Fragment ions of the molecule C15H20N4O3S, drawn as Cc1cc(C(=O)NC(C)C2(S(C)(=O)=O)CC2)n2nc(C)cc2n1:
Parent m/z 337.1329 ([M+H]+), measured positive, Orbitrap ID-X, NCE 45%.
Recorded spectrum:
       M/Z          I
=====================
    67.054        267
    81.000        396
    85.064        119
   121.076        220
   125.071         72
   133.063         76
   146.071         93
   147.047         79
   148.087        999
   173.082         51
   191.093        287
   192.077        204
